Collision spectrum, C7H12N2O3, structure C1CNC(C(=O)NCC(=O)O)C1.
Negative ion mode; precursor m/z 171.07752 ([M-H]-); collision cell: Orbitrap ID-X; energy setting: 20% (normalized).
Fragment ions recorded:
> 171.07742 = 100 (C7H11N2O3-)
> 127.08742 = 33 (C6H11N2O-)
> 74.02431 = 11 (C2H4NO2-)
> 58.02943 = 9 (C2H4NO-)
> 125.07173 = 7 (C6H9N2O-)
> 99.05601 = 6 (C4H7N2O-)
